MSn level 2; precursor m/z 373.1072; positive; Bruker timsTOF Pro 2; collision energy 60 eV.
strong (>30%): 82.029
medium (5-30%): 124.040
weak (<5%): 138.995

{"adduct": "[M+H]+", "candidate_formulas": "C15H24Cl2F2N2S (-1.6 ppm), C18H17ClN4O3 (+2.7 ppm), C23H17ClN2O (-8.1 ppm), C17H22Cl2F4 (-9.5 ppm); 142 CHNOPSFCl formulas within 10 ppm", "formula": "C18H17ClN4O3", "fragments": "124.040 C6H6NO2+; 82.029 C4H4NO+", "smiles": "Cc1noc(C)c1C(=O)N(Cc1nnc(-c2ccc(Cl)cc2)o1)C1CC1"}
